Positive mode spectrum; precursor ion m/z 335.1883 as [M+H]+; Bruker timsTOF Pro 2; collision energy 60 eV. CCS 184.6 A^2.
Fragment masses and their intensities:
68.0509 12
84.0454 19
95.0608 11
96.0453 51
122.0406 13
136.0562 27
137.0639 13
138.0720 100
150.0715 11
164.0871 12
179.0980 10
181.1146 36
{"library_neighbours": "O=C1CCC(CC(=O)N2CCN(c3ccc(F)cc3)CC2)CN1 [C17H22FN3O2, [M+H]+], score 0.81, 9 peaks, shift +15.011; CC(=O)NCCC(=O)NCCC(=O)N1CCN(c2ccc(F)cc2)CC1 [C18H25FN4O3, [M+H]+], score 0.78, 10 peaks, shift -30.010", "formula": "C17H23FN4O2", "smiles": "N1(C(=O)CCNC(=O)C2(N)CC2)CCN(c2ccc(F)cc2)CC1"}
